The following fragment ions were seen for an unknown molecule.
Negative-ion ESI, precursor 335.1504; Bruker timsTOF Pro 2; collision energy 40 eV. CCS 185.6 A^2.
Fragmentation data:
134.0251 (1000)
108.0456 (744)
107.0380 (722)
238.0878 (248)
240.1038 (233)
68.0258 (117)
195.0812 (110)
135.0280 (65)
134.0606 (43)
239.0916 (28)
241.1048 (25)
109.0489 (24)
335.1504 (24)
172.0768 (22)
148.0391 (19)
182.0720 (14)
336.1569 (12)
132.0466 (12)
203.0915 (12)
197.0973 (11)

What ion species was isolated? [M-H]-
Suggest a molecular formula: C19H20N4O2
Any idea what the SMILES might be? C(COc1cccc(NC(=O)CCc2ccccc2)c1)n1cncn1
